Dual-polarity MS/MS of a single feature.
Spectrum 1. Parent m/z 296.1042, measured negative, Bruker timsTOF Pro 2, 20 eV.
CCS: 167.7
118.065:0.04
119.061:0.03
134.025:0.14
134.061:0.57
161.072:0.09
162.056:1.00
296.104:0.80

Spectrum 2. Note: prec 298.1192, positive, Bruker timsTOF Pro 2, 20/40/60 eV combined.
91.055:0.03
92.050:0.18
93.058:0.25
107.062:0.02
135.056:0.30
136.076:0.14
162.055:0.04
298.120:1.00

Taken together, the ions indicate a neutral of 297.1115 from 296.1042 as [M-H]-, 297.1119 from 298.1192 as [M+H]+.
What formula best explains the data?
C16H15N3O3
Major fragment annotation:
from the [M+H]+ precursor, 162.055 C9H8NO2+, 136.076 C8H10NO+, 135.056 C7H7N2O+, 93.058 C6H7N+, 92.050 C6H6N+
Structural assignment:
CC(C(=O)NCc1cccnc1)n1c(=O)oc2ccccc21
